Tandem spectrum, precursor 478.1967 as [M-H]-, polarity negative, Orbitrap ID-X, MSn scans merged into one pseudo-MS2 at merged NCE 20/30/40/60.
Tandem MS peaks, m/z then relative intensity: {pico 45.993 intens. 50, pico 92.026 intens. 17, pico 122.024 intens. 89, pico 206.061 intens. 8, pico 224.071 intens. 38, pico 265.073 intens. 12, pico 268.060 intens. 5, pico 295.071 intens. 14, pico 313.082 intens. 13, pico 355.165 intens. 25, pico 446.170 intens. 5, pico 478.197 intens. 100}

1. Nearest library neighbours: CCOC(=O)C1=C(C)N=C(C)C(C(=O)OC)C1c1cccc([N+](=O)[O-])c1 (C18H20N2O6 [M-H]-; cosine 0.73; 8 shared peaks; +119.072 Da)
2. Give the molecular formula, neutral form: C26H29N3O6
3. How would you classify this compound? Pyridines and derivatives / Hydropyridines
4. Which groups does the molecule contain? ester, methoxy, tertiary amine, nitro, benzene ring
5. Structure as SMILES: COC(=O)C1=C(C)NC(C)=C(C(=O)OCCN(C)Cc2ccccc2)C1c1cccc([N+](=O)[O-])c1
6. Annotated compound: Nicardipine
